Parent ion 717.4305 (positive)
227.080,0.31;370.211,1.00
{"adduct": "[2M+Na]+", "formula": "C19H29N3O3", "smiles": "CNC(=O)c1cccc(CCNC(=O)N2CCCC(C)(OC)CC2)c1", "name": "4-methoxy-4-methyl-N-{2-[3-(methylcarbamoyl)phenyl]ethyl}azepane-1-carboxamide", "instrument": "Bruker timsTOF Pro 2", "collision_energy": "60 eV", "ccs": "263.1"}
